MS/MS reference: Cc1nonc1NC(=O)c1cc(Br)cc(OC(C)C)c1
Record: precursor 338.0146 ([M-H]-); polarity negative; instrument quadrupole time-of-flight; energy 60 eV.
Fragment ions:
78.919 100 Br-
169.938 66
223.937 4
237.935 10
237.949 3 C9H5BrNO2-
CCS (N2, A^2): 174.9
